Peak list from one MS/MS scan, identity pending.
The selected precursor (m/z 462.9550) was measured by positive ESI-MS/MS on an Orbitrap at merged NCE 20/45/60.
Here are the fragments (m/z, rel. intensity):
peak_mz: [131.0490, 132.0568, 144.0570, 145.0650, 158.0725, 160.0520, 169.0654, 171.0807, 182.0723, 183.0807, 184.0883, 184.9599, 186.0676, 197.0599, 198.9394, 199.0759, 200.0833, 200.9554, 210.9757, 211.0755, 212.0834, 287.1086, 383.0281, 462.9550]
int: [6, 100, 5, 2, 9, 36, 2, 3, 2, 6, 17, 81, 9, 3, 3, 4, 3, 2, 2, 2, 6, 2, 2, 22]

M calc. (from [M+H]+): 462.9550 - 1.0073 = 461.9477 Da
Elemental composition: C20H16Br2O3, +2.4 ppm, RDBE 12.
Fragment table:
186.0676 C12H10O2+, loss of C8H7Br2O
184.0883 C13H12O+, loss of C7H5Br2O2
160.0520 C10H8O2+, loss of C10H9Br2O
158.0725 C11H10O+, loss of C9H7Br2O2
132.0568 C9H8O+, loss of C11H9Br2O2
Our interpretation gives Histone Acetyltransferase Inhibitor II (C20H16Br2O3): O=C1C(=Cc2ccc(O)c(Br)c2)CCCC1=Cc1ccc(O)c(Br)c1
